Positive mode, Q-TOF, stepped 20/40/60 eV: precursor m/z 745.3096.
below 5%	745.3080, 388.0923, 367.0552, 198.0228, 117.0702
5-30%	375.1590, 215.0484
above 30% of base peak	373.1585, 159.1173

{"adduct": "[2M+H]+", "neutral_mass": "372.1508", "formula": "C20H24N2O3S", "fragments": "215.0484 C8H11N2O3S+; 198.0228 C8H8NO3S+; 159.1173 C12H15+", "groups": "amide; sulfonamide; benzene ring", "smiles": "c1(C(C)NC(=O)c2cc(S(N)(=O)=O)ccc2C)ccc2c(c1)CCCC2"}
